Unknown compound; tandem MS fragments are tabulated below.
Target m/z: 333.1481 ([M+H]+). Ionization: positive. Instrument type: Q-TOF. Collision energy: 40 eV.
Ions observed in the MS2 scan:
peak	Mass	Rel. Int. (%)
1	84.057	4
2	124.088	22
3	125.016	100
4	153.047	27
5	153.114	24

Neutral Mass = 332.1404
Formula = C17H21ClN4O
Rdbe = 9
Groups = amide, benzene ring, pyrrolidine, aryl chloride
Smiles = Cn1cnnc1C1CCN(C(=O)C(C)(C)c2ccccc2Cl)C1
